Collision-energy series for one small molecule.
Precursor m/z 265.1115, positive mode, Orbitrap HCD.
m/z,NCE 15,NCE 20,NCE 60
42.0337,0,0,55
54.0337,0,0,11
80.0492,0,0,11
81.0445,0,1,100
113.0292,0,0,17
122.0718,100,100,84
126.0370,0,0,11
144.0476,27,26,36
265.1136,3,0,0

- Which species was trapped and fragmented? [M]+
- Which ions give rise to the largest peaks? 144.0476 C6H10NOS+; 126.0370 C6H8NS+; 122.0718 C6H8N3+; 113.0292 C5H7NS+
- Based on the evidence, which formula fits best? C12H17N4OS+
- What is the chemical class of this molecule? Organoheterocyclic compounds > Diazines > Pyrimidines and pyrimidine derivatives
- Identity: thiamine
- Proposed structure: Cc1ncc(C[n+]2csc(CCO)c2C)c(N)n1
- Which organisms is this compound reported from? Escherichia coli, Homo sapiens, Trigonella foenum-graecum and others
